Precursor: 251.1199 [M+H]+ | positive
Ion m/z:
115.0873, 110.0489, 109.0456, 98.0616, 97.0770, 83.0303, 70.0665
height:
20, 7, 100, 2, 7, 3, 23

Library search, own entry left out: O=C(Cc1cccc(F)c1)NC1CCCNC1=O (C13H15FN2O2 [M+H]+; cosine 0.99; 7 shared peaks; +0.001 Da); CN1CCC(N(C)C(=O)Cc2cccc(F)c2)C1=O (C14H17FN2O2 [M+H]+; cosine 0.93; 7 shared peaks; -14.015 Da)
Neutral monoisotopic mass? 250.1118
Formula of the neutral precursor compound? C13H15FN2O2
Which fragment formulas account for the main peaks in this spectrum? 115.0873 C5H11N2O+, 109.0456 C7H6F+, 70.0665 C4H8N+
Which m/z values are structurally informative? 109.0456 = fluorobenzyl
DBE: 7
Which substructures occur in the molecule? amide; lactam; benzene ring; aryl fluoride
Proposed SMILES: O=C(Cc1ccccc1F)NC1CCCNC1=O
Instrument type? Bruker timsTOF Pro 2
CE: 40 eV
